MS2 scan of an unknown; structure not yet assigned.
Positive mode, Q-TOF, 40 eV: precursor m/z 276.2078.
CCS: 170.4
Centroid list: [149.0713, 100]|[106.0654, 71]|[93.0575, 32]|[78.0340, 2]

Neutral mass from [M+H]+: 276.2078 - 1.0073 = 275.2005 Da.
Got 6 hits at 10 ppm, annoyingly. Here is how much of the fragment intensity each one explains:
C16H25N3O +2.8 ppm, 100%
C14H30NO2P -3.2 ppm, 49%
C9H22FN9 +8.4 ppm, 64%
Assigned: C16H25N3O; ppm error +2.8; rings + double bonds 6.
So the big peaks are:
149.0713 C8H9N2O+, loss of C8H17N
106.0654 C7H8N+, loss of C9H18N2O
93.0575 C6H7N+, loss of C10H19N2O
Taken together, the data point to CC(C)N(CC1CCC1)C(=O)NCCc1cccnc1 (C16H25N3O).
